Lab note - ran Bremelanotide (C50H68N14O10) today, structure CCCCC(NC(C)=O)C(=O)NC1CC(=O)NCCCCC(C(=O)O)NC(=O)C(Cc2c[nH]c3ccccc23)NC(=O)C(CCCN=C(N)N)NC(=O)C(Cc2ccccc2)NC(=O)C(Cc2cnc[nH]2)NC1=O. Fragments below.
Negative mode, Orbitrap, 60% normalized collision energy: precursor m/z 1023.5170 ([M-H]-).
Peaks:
DOMINANT, above 30% of base peak: 96.0085, 98.0242, 108.0562, 116.0499 [C8H6N-], 129.1027, 136.0509, 145.0974, 153.0772, 185.0706, 242.1131
